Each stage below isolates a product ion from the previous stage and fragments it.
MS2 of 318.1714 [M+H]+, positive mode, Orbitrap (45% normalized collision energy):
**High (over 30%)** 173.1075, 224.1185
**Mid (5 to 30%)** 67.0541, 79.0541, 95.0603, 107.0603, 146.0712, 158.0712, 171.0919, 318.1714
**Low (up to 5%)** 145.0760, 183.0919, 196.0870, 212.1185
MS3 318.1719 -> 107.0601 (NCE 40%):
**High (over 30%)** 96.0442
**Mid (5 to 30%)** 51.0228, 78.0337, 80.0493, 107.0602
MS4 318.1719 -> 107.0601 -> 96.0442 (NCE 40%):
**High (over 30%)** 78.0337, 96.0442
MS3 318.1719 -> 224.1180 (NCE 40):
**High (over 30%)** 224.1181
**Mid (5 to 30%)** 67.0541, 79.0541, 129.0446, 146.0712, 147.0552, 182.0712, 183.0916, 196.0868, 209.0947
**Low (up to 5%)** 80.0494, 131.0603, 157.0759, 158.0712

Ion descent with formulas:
C19H20N5+ -(C13H13N3)-> C6H7N2+
C19H20N5+ -(C5H6N2)-> C14H14N3+
1. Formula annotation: C19H19N5
2. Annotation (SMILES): c1ccc(N2CC3CCN(c4cnc5ccccc5n4)C3C2)nc1
